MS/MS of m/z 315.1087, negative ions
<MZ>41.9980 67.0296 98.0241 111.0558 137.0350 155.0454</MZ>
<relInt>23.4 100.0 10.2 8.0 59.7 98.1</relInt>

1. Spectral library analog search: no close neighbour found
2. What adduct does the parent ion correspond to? [M-H]-
3. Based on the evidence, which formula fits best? C15H16N4O4
4. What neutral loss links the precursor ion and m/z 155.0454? C9H8N2O
5. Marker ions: 41.9980 = cyanate
6. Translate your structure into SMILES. O=C(CN1C(=O)CCC1=O)NCC(c1ccco1)n1cccn1
7. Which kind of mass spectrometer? Orbitrap ID-X
8. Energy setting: NCE 30
